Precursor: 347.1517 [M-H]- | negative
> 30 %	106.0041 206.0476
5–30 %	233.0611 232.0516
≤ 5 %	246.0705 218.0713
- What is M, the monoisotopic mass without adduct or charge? 348.1586
- Which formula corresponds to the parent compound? C20H20N4O2
- Which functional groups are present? tertiary amine; nitrile; benzene ring; morpholine
- Identify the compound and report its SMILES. N#Cc1nc(-c2cccc3ccccc23)oc1NCCN1CCOCC1
- Instrument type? Bruker timsTOF Pro 2
- Collision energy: 60 eV
- CCS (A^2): 194.1
